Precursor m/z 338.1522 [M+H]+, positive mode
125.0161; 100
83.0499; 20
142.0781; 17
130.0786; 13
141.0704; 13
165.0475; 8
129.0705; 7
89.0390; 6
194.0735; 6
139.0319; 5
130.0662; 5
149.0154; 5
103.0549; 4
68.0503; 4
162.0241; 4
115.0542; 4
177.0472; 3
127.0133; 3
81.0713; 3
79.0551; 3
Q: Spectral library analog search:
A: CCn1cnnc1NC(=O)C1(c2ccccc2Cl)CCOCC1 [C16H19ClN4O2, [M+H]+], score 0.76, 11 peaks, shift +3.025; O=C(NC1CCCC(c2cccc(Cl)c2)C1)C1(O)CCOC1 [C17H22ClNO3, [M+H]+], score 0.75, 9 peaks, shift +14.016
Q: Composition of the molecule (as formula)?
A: C18H24ClNO3
Q: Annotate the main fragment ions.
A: 165.0475 C10H10Cl+; 142.0781 C11H10+; 141.0704 C11H9+; 130.0786 C10H10+; 129.0705 C10H9+; 125.0161 C7H6Cl+; 89.0390 C7H5+; 83.0499 C5H7O+
Q: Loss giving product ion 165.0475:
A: C8H15NO3
Q: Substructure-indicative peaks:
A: 125.0161 = chlorobenzyl
Q: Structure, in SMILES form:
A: O=C(CC1CCOCC1)N1CCC(O)(Cc2cccc(Cl)c2)C1
Q: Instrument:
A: Bruker timsTOF Pro 2
Q: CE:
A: 60 eV
Q: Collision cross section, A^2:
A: 182.6
